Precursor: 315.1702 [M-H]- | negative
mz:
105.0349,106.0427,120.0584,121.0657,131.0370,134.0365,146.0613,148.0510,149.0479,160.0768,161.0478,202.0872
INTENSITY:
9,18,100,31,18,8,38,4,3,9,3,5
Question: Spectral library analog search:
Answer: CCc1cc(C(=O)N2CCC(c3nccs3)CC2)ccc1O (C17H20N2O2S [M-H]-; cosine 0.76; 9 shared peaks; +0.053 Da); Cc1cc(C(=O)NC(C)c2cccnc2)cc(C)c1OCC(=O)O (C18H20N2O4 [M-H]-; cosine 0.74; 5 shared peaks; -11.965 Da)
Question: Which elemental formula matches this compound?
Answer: C18H24N2O3
Question: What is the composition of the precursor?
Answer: C18H23N2O3-
Question: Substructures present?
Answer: amide; phenol; benzene ring; pyrrolidine
Question: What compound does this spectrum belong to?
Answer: 2-ethyl-4-[3-(pyrrolidine-1-carbonyl)pyrrolidine-1-carbonyl]phenol
Question: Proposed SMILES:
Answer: CCc1cc(C(=O)N2CCC(C(=O)N3CCCC3)C2)ccc1O
Question: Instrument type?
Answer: Bruker timsTOF Pro 2
Question: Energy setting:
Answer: 60 eV
Question: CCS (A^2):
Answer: 184.7
